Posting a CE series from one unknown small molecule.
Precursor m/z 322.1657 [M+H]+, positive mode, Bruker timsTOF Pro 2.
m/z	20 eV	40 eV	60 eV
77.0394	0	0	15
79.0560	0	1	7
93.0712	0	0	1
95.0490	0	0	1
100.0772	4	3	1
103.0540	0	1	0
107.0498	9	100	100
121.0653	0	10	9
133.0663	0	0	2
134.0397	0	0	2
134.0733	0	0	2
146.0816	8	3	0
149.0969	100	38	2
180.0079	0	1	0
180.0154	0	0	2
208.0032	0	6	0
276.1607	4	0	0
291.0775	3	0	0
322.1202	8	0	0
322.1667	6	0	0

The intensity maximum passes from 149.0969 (C10H13O+) at low energy to 107.0498 (C7H7O+) at high energy.
- Assigned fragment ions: 149.0969 C10H13O+; 107.0498 C7H7O+; 77.0394 C6H5+
- Formula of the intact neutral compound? C17H23NO5
- What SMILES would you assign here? CC(C)(Cc1ccc(O)cc1)C(=O)N1CCOC(C)(C(=O)O)C1
- Identify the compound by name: 4-[3-(4-hydroxyphenyl)-2,2-dimethylpropanoyl]-2-methylmorpholine-2-carboxylic acid
